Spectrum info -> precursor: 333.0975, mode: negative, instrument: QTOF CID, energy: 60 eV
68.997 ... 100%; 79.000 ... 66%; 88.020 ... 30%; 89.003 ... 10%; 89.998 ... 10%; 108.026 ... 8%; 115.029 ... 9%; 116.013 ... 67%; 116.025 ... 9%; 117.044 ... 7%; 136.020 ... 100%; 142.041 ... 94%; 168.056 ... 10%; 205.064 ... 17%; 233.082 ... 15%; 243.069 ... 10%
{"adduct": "[M-H]-", "candidate_formulas": "C16H13F3N4O (+1.9 ppm), C9H21F2N4O3PS (+2.3 ppm), C12H15N8O2P (-2.3 ppm), C11H24Cl2N2O5 (-4.3 ppm); 82 CHNOPSFCl formulas within 10 ppm", "formula": "C16H13F3N4O", "precursor_ion": "C16H12F3N4O-", "smiles": "FC(F)(F)COc1ncccc1CNc1ncnc2ccccc12"}
